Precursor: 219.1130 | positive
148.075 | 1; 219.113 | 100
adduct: [M+H]+
neutral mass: 218.1055
candidate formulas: C12H14N2O2 (+0.9 ppm), C9H15FN2O3 (-4.3 ppm), C7H15ClN6 (+4.8 ppm)
formula: C12H14N2O2
rdbe: 7
class: Alkaloids and derivatives > Lupin alkaloids
name: N-Formylcytisine
smiles: O=CN1CC2CC(C1)c1cccc(=O)n1C2
instrument: Orbitrap ID-X
collision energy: NCE 20%
